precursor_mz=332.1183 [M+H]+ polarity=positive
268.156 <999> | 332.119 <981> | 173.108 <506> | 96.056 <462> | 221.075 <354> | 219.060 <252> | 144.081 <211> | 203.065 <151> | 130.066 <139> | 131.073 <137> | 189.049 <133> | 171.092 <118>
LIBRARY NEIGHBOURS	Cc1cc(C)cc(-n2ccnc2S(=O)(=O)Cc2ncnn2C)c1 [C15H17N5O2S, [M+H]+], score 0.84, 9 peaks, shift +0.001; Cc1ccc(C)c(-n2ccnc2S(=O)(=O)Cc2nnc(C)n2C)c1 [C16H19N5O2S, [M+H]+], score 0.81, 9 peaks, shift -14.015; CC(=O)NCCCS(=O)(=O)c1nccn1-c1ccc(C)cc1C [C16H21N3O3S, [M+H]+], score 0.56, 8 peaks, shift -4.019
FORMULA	C15H17N5O2S
SMILES	Cc1cccc(-n2ccnc2S(=O)(=O)Cc2ncnn2C)c1C
INSTRUMENT	Bruker timsTOF Pro 2
COLLISION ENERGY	stepped 20/40/60 eV
CCS	172.8
